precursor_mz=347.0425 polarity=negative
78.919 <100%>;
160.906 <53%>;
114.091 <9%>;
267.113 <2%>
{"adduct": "[M-H]-", "formula": "C13H21BrN2O2S", "smiles": "CC(C)N(CC(C)(C)O)C(=O)NCc1ccc(Br)s1", "instrument": "Bruker timsTOF Pro 2", "collision_energy": "40 eV", "ccs": "175.0"}
